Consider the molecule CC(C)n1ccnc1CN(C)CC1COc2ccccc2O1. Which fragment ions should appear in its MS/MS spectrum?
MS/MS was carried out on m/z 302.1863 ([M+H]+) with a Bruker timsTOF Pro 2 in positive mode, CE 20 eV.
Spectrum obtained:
123.0922:999[C7H11N2+] 302.1869:419[C17H24N3O2+] 192.1023:83[C11H14NO2+] 81.0453:73[C4H5N2+]
